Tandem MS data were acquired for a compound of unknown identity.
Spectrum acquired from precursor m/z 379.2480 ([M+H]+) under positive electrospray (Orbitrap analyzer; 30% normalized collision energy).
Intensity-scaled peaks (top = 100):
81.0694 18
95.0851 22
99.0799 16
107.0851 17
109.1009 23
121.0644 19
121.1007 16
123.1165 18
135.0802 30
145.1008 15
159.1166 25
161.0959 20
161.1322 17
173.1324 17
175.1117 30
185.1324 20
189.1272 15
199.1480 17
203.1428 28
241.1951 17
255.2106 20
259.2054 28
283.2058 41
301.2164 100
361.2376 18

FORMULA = C22H34O5
SMILES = CC(=O)OCC1=CC(=O)CC2C1(C)CCC(C)C2(C)CCC(C)CC(=O)O
NAME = 5-[5-(acetyloxymethyl)-1,2,4a-trimethyl-7-oxo-3,4,8,8a-tetrahydro-2H-naphthalen-1-yl]-3-methylpentanoic acid
